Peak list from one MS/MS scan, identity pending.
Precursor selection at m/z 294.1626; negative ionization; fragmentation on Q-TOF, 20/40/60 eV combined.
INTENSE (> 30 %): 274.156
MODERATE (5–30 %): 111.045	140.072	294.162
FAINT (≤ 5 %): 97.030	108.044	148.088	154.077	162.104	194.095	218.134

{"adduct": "[M-H]-", "formula": "C15H22FN3O2", "rdbe": "6", "smiles": "Cn1cc2c(n1)CCCC2NC(=O)C1(CF)CCOCC1"}
